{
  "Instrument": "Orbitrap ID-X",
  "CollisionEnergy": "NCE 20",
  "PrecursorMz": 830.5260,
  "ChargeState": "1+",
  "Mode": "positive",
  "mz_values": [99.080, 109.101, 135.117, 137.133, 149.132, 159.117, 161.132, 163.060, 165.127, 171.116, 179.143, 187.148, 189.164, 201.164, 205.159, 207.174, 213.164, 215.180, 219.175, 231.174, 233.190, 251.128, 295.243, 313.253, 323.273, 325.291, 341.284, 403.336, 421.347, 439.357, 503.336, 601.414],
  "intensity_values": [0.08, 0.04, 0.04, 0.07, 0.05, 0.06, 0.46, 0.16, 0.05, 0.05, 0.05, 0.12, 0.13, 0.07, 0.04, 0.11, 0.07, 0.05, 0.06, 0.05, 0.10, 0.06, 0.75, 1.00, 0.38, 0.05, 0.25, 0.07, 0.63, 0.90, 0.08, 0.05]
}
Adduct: [M+NH4]+
Formula: C43H72O14
Fragments: 439.357 C30H47O2+; 421.347 C30H45O+; 341.284 C24H37O+; 323.273 C24H35+; 313.253 C22H33O+; 295.243 C22H31+; 163.060 C6H11O5+; 161.132 C12H17+
Np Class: Terpenoids / Triterpenoids
Smiles: COC1C=C2C(CCC(OC3OC(CO)C(O)C(O)C3O)C2(C)C)C2(C)CCC3(C)C(C(C)C(O)C(C=C(C)C)OC4OC(CO)C(O)C(O)C4O)CCC3(C)C12
Name: Karaviloside V
Main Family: Cucurbitaceae
